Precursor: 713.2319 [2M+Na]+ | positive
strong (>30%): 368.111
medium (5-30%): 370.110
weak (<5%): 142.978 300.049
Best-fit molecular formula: C16H21F2NO3S
Assign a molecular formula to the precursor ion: C32H42F4N2NaO6S2+
Which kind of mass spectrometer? Bruker timsTOF Pro 2
Energy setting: stepped 20/40/60 eV
CCS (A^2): 249.8
